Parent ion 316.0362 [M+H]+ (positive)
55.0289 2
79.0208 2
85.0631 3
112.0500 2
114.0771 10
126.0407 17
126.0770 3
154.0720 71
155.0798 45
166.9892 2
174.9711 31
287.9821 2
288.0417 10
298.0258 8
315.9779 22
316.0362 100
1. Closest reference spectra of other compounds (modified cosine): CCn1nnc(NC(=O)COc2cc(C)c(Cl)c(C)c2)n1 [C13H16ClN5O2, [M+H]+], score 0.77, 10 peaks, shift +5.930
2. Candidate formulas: C11H11Cl2N5O2 (-0.2 ppm), C8H14ClN3O6S (-0.8 ppm), C10H2F5N7 (-0.8 ppm); 33 CHNOPSFCl formulas within 5 ppm
3. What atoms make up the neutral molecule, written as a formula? C11H11Cl2N5O2
4. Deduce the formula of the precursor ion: C11H12Cl2N5O2+
5. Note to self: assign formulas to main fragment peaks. 288.0417 C10H12Cl2N5O+, 174.9711 C7H5Cl2O+, 155.0798 C5H9N5O+, 154.0720 C5H8N5O+, 126.0407 C3H4N5O+
6. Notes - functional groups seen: amide, benzene ring, aryl chloride
7. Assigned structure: CCn1nnc(NC(=O)COc2ccc(Cl)cc2Cl)n1
8. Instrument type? Orbitrap ID-X
9. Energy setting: NCE 20
